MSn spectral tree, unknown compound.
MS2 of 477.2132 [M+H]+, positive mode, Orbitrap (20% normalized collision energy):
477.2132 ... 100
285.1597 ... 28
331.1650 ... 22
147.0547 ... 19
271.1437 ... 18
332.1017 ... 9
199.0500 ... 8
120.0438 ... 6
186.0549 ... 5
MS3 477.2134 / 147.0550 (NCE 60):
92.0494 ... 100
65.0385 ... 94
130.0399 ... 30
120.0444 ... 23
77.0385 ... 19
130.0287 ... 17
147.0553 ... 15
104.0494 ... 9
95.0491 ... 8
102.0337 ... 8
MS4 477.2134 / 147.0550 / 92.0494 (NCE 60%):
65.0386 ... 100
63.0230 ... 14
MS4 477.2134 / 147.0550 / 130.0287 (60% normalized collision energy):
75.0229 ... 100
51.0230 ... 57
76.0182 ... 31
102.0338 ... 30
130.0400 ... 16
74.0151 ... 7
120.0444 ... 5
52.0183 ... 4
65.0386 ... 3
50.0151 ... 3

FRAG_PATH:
C26H29N4O5+, minus C18H22N2O4 gives C8H7N2O+, minus C2HNO gives C6H6N+
C26H29N4O5+, minus C18H22N2O4 gives C8H7N2O+, minus H3N gives C8H4NO+
Molecular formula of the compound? C26H28N4O5. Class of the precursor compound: Organic acids and derivatives > Carboxylic acids and derivatives > Amino acids, peptides, and analogues. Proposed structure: COC(=O)C(CC1(O)c2ccccc2N2C(=O)C(CC(C)C)NC21)n1cnc2ccccc2c1=O.
